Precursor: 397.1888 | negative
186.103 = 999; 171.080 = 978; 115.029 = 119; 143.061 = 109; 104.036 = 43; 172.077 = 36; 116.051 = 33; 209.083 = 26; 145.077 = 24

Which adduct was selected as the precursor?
[M-H]-
Formula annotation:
C21H26N4O4
Parent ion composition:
C21H25N4O4-
Deduced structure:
Cc1nn(C)c2nc(C3CC3)cc(C(=O)N3CC(C(=O)O)C(C4CCOC4)C3)c12
MS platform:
Bruker timsTOF Pro 2
CE:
60 eV
CCS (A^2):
214.0
